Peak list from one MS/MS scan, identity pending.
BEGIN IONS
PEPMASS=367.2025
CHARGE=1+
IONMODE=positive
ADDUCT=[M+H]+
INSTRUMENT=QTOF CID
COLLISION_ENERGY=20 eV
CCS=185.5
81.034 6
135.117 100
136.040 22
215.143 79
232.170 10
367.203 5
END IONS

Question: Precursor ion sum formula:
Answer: C22H27N2O3+
Question: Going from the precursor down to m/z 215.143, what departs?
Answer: C7H8N2O2
Question: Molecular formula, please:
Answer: C22H26N2O3
Question: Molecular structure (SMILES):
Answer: O=C(Cn1ccccc1=O)N(Cc1ccco1)C12CC3CC(CC(C3)C1)C2
